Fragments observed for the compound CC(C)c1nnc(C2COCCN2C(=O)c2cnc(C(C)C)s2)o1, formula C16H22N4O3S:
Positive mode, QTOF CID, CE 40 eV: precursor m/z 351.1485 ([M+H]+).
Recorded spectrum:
Major: 126.0376 / 154.0326 | Moderate: 83.9902 | Minor: 128.0334 / 156.0285 / 183.0593 / 197.0376 / 239.0850
Ion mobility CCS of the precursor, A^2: 190.0
